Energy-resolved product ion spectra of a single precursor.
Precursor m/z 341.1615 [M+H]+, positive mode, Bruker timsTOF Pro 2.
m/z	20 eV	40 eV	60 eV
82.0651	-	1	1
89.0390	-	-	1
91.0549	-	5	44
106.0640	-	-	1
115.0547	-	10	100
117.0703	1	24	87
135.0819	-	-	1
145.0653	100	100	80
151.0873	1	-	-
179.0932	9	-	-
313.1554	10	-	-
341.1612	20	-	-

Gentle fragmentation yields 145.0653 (C10H9O+) as the main ion, while stronger fragmentation makes 115.0547 (C9H7+) the main ion.
FRAGMENTS	145.0653 C10H9O+, 117.0703 C9H9+, 115.0547 C9H7+, 91.0549 C7H7+
FORMULA	C18H20N4O3
SMILES	O=C(NC1CC(C(=O)O)CC1n1ccnn1)c1ccc2c(c1)CCC2
NAME	(3R,4S)-3-(2,3-dihydro-1H-indene-5-amido)-4-(1H-1,2,3-triazol-1-yl)cyclopentane-1-carboxylic acid
